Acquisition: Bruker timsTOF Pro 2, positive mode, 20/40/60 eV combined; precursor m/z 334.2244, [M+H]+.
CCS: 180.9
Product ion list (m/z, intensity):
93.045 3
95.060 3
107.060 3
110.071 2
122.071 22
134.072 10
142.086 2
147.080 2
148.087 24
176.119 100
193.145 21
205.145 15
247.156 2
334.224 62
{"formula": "C17H27N5O2", "smiles": "Cc1ccc(N2CCCC(NCCC(=O)N3CCOCC3)C2)nn1"}
